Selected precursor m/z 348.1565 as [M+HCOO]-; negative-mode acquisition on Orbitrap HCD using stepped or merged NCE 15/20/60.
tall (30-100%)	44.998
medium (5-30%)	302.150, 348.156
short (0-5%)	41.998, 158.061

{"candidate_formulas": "C16H21N3O3 (0.0 ppm), C8H23ClFN7O2 (-0.9 ppm), C11H22ClN7O (+2.8 ppm); 11 CHNOPSFCl formulas within 5 ppm", "formula": "C16H21N3O3", "precursor_ion": "C17H22N3O5-", "neutral_losses": "CH2O2 (formic acid from the adduct) to 302.150", "smiles": "O=C(NCC1CCCO1)NC1CC(=O)N(c2ccccc2)C1"}
